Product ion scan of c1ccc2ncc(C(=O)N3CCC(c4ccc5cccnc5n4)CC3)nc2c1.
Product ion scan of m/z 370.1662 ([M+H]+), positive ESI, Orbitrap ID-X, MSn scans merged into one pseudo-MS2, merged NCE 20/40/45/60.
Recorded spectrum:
mass = np.array([129.045, 130.040, 131.060, 147.055, 168.068, 169.076, 197.107, 370.166])
rel_int = np.array([0.42, 0.26, 0.27, 0.76, 0.34, 0.37, 0.85, 1.00])
label = ["C8H5N2+", "", "C8H7N2+", "", "C11H8N2+", "C11H9N2+", "C13H13N2+", "C22H20N5O+"]
